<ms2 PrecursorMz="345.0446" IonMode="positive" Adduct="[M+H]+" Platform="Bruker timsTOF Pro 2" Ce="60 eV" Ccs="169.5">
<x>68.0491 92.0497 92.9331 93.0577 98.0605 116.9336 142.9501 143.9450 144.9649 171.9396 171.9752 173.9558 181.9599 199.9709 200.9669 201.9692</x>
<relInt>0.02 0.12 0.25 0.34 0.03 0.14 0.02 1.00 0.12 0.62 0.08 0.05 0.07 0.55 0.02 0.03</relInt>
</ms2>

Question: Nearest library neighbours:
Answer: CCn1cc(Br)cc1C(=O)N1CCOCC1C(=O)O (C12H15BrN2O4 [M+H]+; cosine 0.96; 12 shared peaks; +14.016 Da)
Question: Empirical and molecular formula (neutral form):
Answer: C13H17BrN2O4
Question: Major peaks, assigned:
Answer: 199.9709 C7H7BrNO+, 171.9396 C5H3BrNO+, 143.9450 C4H3BrN+
Question: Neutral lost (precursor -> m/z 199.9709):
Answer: C6H11NO3
Question: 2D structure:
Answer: CCn1cc(Br)cc1C(=O)N1CCC(OC)(C(=O)O)C1
